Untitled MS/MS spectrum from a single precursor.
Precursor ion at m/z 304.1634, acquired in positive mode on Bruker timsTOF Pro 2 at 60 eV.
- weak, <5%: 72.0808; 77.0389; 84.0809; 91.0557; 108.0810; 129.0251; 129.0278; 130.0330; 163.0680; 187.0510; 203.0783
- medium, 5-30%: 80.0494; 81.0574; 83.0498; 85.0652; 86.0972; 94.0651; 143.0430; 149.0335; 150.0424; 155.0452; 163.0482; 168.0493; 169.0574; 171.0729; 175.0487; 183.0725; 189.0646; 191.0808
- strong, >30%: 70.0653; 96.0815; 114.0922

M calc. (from [M+H]+): 304.1634 - 1.0073 = 303.1561 Da
Entry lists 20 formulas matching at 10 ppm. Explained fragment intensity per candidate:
C14H20F3N3O +0.9 ppm, 98%
C12H17N9O +1.7 ppm, 92%
C11H21N5O5 +6.1 ppm, 89%
We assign C14H20F3N3O, which fits the MS/MS peaks best (+0.9 ppm; RDBE = 5).
Reading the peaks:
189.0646 C8H8F3N2+, loss of C6H13NO
183.0725 C9H9F2N2+, loss of C5H12FNO
149.0335 C5H4F3N2+, loss of C9H17NO
114.0922 C6H12NO+, loss of C8H9F3N2
96.0815 C6H10N+, loss of C8H11F3N2O
86.0972 C5H12N+, loss of C9H9F3N2O
83.0498 C5H7O+, loss of C9H14F3N3
80.0494 C5H6N+, loss of C9H15F3N2O
70.0653 C4H8N+, loss of C10H13F3N2O
Substructure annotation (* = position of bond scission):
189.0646 *C1CCc2nc(C(F)(F)F)cn2C1
114.0922 *CNC1CCOC1C
83.0498 *C1CCOC1C
The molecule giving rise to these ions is CC1OCCC1NCC1CCc2nc(C(F)(F)F)cn2C1 (C14H20F3N3O).
